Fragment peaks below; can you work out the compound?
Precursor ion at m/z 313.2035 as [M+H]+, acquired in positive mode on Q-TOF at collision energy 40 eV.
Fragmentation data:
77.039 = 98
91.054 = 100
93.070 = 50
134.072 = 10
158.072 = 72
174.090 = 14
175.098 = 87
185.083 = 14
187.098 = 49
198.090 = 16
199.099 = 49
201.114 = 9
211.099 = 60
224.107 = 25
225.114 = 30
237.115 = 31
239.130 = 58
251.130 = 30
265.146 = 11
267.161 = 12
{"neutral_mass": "312.1950", "precursor_ion": "C18H25N4O+", "fragments": "211.099 C12H11N4+; 175.098 C9H11N4+; 158.072 C9H8N3+; 91.054 C7H7+; 77.039 C6H5+", "diagnostic_ions": "77.039 = phenyl", "formula": "C18H24N4O", "rdbe": "9", "groups": "aniline nitrogen, benzene ring", "smiles": "CCOC1CC(Nc2cccc(-c3ncn(C)n3)c2)C12CCC2", "name": "3-ethoxy-N-[3-(1-methyl-1H-1,2,4-triazol-3-yl)phenyl]spiro[3.3]heptan-1-amine"}
